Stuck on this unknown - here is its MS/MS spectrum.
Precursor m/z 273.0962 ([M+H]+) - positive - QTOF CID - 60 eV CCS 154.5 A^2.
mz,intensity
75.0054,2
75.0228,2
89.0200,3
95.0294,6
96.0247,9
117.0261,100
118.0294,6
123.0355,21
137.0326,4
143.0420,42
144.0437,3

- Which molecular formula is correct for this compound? C11H11F3N4O
- Present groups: pyrazole, trifluoromethyl
- SMILES: CC(c1nc(C2CC2)no1)n1ccc(C(F)(F)F)n1
